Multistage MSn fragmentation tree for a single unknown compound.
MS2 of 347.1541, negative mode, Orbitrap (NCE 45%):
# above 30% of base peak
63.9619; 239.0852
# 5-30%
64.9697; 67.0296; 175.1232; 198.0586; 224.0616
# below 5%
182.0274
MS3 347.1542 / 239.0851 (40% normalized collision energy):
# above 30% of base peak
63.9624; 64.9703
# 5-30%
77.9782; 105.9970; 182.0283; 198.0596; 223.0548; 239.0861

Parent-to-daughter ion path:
C17H23N4O2S-, minus C6H8N2 gives C11H15N2O2S-
State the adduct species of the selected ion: [M-H]-. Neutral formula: C17H24N4O2S. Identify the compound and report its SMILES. Cc1ccc(S(=O)(=O)NC2CC(Cn3cccn3)C2)cc1N(C)C.
